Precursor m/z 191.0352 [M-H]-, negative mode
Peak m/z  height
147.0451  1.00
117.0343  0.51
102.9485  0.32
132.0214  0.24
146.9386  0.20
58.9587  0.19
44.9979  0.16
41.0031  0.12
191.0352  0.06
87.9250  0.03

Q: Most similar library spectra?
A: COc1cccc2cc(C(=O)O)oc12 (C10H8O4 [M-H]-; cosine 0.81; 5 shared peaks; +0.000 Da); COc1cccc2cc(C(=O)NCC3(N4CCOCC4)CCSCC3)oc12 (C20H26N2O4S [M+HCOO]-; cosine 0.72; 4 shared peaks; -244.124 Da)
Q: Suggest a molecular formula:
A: C10H8O4
Q: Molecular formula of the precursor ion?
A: C10H7O4-
Q: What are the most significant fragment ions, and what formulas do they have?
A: 147.0451 C9H7O2-; 132.0214 C8H4O2-; 117.0343 C8H5O-
Q: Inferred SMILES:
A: COc1c(C(=O)O)oc2ccccc12
Q: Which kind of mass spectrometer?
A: Orbitrap ID-X, MSn scans merged into one pseudo-MS2
Q: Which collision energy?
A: merged NCE 15/20/40/60
